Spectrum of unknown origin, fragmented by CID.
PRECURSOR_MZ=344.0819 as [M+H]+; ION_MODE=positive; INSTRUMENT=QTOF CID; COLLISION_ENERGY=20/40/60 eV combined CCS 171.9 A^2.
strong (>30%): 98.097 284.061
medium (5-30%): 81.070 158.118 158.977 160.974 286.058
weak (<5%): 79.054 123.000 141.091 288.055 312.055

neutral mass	343.0742
precursor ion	C16H20Cl2NO3+
formula	C16H19Cl2NO3
smiles	COC(=O)C1(NC(=O)Cc2ccc(Cl)c(Cl)c2)CCCCC1
